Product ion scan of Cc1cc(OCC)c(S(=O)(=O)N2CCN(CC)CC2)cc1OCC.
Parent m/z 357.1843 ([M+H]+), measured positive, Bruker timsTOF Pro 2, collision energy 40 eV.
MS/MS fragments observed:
Strong, above 30% of base peak: 72.081, 151.076, 113.108, 99.092
Medium, 5-30%: 139.039, 180.115, 123.045
